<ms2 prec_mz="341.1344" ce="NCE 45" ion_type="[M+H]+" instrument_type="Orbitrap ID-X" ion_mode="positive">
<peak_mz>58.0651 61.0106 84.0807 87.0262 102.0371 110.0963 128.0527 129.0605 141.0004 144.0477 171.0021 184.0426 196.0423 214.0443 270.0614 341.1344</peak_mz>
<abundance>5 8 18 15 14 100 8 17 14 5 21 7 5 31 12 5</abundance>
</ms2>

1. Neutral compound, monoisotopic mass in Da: 340.1279
2. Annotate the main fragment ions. 270.0614 C12H16NO2S2+, 141.0004 C6H5O2S+, 129.0605 C6H11NS+, 110.0963 C7H12N+, 102.0371 C4H8NS+, 87.0262 C4H7S+, 84.0807 C5H10N+, 61.0106 C2H5S+
3. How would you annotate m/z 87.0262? C4H7S+
4. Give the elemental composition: C16H24N2O2S2
5. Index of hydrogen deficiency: 6
6. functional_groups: tertiary amine; sulfonamide; thioether; benzene ring; pyrrolidine
7. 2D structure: O=S(=O)(c1ccccc1)N1CCCSCC1CN1CCCC1
